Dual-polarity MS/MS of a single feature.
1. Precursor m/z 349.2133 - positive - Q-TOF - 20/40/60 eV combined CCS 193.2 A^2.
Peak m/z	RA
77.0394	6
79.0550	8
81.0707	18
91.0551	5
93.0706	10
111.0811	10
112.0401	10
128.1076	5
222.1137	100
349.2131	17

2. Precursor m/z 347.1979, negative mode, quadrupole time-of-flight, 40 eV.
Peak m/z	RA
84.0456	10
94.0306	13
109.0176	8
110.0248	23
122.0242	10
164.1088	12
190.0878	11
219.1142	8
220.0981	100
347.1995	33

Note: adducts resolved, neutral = 348.2060 from 349.2133 as [M+H]+, 348.2052 from 347.1979 as [M-H]-.
formula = C19H28N2O4
fragments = from the [M+H]+ precursor, 222.1137 C12H16NO3+, 112.0401 C5H6NO2+, 111.0811 C7H11O+, 93.0706 C7H9+, 81.0707 C6H9+
smiles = C(=O)(NC1CC12CCOCC2)C1CC1C(=O)NC1CC12CCOCC2
